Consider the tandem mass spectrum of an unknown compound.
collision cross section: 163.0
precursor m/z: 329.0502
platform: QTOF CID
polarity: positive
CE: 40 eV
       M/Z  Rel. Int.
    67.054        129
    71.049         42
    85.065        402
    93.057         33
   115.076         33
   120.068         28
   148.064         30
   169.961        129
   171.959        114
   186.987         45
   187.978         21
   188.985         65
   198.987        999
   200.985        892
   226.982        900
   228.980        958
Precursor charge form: [M+H]+
Assign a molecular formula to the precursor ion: C13H18BrN2O3+
Neutral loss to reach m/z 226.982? C5H10O2
Deduce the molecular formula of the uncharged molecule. C13H17BrN2O3
Which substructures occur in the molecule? amide, pyridine, aryl bromide
What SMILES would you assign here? Cc1cc(NC(=O)COCC2CCCO2)ncc1Br
